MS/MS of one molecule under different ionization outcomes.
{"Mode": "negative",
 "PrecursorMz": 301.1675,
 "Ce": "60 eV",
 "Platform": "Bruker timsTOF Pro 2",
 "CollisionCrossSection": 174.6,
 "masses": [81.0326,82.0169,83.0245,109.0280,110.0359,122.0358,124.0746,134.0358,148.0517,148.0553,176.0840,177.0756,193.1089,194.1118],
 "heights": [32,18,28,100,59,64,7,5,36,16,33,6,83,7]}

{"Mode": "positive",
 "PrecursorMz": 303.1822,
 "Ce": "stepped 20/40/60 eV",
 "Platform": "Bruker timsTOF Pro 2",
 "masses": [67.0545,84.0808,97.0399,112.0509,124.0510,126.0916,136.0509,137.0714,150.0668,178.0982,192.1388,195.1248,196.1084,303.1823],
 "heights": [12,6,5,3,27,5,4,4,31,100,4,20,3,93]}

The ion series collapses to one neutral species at 302.1748 from 301.1675 as [M-H]-, 302.1749 from 303.1822 as [M+H]+.
- Which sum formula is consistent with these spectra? C16H22N4O2
- Identify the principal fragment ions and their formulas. from the [M-H]- precursor, 193.1089 C9H13N4O-, 176.0840 C9H10N3O-, 148.0517 C7H6N3O-, 122.0358 C5H4N3O-, 110.0359 C4H4N3O-
- Structural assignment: O=C(CC1C=CCC1)NC1CCCN(c2ncc[nH]c2=O)C1
